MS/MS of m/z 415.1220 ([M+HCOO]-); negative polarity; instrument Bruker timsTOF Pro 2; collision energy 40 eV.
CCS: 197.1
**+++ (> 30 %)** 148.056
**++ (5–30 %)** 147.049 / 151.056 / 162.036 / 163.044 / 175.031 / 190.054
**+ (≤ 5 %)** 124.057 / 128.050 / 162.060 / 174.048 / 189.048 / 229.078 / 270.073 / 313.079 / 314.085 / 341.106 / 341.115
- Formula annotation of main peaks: 175.031 C9H4FN2O-, 162.036 C9H5FNO-, 151.056 C9H8FO-, 148.056 C9H7FN-
- formula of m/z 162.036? C9H5FNO-
- Proposed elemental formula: C19H16F2N4O2
- Elucidated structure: Cc1cc(F)ccc1-n1cc(C(=O)NC2CCOc3c(F)cccc32)nn1
